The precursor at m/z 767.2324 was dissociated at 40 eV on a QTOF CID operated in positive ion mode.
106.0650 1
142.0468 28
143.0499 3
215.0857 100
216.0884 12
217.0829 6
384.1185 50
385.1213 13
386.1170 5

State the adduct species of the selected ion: [2M+H]+
So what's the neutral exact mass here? 383.1115
Which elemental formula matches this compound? C17H19F2N3O3S
Double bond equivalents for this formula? 9
Resolved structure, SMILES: Cc1ccc(NC(=O)CNc2cc(F)cc(F)c2)cc1S(=O)(=O)N(C)C
